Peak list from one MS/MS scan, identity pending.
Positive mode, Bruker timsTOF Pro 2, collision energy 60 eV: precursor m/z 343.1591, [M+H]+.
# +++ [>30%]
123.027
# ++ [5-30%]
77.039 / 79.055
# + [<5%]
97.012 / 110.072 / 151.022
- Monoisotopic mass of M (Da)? 342.1514
- Elemental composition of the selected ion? C18H23N4OS+
- Fragmentation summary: 123.027 C7H7S+, 97.012 C5H5S+
- Composition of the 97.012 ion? C5H5S+
- Identify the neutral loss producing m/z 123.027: C11H16N4O
- Which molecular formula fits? C18H22N4OS
- Double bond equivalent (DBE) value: 10
- Substructures: amide, aniline nitrogen, piperidine, thiophene
- SMILES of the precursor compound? Cc1ccc(NC2CCN(C(=O)c3sccc3C3CC3)CC2)nn1
